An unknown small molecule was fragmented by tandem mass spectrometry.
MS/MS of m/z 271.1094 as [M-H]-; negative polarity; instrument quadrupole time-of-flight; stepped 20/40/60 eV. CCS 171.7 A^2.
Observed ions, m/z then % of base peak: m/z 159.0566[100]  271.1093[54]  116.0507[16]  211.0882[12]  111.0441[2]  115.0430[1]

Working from [M-H]-: M = 271.1094 + 1.0073 = 272.1167 Da.
formula_candidates=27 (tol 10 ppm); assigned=C15H16N2O3; error=+2.1 ppm; rdbe=9
Consistent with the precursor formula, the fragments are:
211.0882 C13H11N2O-, loss of acetic acid (C2H4O2)
159.0566 C9H7N2O-, loss of C6H8O2
116.0507 C8H6N-, loss of C7H9NO3
Fragment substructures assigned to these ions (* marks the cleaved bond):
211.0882 *C(NC(=O)c1ccc(CC#N)cc1)C1CC1
159.0566 *NC(=O)c1ccc(CC#N)cc1
116.0507 *c1ccc(CC#N)cc1
Matched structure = 3-{[4-(cyanomethyl)phenyl]formamido}-3-cyclopropylpropanoic acid, C15H16N2O3, N#CCc1ccc(C(=O)NC(CC(=O)O)C2CC2)cc1
